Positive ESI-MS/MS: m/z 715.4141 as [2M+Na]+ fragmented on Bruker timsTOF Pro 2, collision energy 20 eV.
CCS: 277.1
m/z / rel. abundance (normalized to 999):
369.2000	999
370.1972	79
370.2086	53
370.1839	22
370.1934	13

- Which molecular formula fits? C17H26N6O2
